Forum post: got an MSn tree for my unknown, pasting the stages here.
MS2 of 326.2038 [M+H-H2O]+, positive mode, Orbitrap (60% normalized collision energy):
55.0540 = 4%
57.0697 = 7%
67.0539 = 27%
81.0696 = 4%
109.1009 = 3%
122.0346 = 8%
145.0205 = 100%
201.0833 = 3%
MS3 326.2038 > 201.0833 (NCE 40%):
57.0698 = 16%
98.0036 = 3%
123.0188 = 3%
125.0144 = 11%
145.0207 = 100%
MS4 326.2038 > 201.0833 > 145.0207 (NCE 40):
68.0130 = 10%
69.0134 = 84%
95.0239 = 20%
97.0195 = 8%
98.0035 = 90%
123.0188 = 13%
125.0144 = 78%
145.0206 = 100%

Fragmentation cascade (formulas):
C17H26F2N3O+ -(C8H15N)-> C9H11F2N2O+ -(C4H8)-> C5H3F2N2O+
FORMULA	C17H27F2N3O2
SMILES	CC(C)Cn1ncc(C(=O)NCC2(O)CCCCCC2)c1C(F)F
